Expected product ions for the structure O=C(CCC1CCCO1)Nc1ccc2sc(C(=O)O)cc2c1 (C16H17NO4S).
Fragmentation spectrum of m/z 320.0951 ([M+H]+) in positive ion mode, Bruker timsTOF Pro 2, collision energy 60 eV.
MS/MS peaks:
{"mz": [77.039, 79.055, 81.034, 81.070, 85.029, 89.040, 104.050, 106.066, 109.011, 117.058, 121.011, 127.076, 133.011, 137.007, 148.023, 149.030, 150.038, 165.001, 176.018, 192.012],
 "intensity": [9, 26, 6, 25, 30, 6, 7, 16, 8, 9, 21, 7, 12, 30, 13, 16, 19, 100, 4, 63]}
CCS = 179.9
